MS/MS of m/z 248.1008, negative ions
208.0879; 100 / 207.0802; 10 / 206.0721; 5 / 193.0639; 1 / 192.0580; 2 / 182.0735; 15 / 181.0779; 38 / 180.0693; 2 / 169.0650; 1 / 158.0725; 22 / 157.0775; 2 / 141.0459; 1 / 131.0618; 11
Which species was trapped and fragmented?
[M-H]-
Formula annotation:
C13H13F2N3
Candidate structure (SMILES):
Cc1ccc2ncnc(NC3CC(F)(F)C3)c2c1
Name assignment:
N-(3,3-difluorocyclobutyl)-6-methylquinazolin-4-amine
Which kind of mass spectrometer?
Bruker timsTOF Pro 2
Which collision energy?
40 eV
Collision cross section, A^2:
155.3
